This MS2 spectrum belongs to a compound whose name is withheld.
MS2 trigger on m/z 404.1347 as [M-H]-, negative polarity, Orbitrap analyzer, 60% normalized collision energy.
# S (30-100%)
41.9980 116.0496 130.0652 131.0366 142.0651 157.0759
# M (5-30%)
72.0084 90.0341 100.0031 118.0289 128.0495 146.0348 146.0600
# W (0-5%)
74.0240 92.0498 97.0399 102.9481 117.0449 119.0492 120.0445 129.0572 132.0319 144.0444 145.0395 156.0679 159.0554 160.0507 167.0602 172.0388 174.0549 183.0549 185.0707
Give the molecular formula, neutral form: C21H19N5O4
Structural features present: carboxylic acid, amide, benzene ring, indole
Structure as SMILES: CC(C(=O)NC(Cc1c[nH]c2ccccc12)C(=O)O)n1nnc2ccccc2c1=O
